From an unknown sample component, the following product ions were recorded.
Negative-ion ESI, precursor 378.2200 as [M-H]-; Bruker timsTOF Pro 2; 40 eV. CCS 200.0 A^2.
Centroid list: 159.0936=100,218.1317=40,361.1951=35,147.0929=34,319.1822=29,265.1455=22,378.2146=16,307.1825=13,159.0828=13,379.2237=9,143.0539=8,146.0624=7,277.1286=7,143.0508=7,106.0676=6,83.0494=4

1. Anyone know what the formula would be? C23H29N3O2
2. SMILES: Cc1ccccc1C(C)CC(=O)Nc1cccc(CN2CCCC2C(N)=O)c1
